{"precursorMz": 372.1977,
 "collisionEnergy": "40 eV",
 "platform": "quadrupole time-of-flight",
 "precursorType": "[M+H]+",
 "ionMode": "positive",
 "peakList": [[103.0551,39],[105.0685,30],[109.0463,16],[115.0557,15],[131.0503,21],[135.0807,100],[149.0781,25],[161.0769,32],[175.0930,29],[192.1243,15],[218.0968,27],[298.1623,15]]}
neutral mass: 371.1897
candidate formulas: C22H26FNO3 (+2.0 ppm), C15H34NO5PS (+2.4 ppm), C20H25F4NO (+8.6 ppm), C11H30N7O3PS (+9.6 ppm); 53 CHNOPSFCl formulas within 10 ppm
formula: C22H26FNO3
precursor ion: C22H27FNO3+
rdbe: 10
smiles: COC(Cc1ccccc1)C(=O)N1CCC(O)(Cc2cccc(F)c2)CC1
